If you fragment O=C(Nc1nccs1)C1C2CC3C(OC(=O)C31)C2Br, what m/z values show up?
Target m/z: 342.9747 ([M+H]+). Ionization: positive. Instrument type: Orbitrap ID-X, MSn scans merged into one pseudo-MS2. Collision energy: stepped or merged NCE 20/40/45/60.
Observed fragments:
# BIG PEAKS
101.0167 / 342.9743 / 58.9949 / 91.0541
# MID-SIZE PEAKS
65.0385 / 170.9805 / 92.0618 / 74.0058 / 57.9871
# SMALL PEAKS
59.9902 / 296.9695 / 126.9958 / 202.9274 / 56.9793
